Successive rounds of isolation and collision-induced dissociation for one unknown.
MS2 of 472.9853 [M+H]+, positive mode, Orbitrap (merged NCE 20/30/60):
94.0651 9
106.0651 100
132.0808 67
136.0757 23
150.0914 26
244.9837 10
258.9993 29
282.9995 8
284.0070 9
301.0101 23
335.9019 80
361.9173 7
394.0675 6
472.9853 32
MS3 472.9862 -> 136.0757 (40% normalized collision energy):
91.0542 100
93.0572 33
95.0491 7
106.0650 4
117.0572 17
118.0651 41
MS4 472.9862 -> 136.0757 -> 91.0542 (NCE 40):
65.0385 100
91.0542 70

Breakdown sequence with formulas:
C21H19Br2N2O+ -(C13H9Br2N)-> C8H10NO+ -(CH3NO)-> C7H7+
- Write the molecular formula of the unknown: C21H18Br2N2O
- Which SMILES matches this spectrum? C(O)(CNc1ccccc1)Cn1c2ccc(Br)cc2c2cc(Br)ccc21
- What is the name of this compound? P7C3
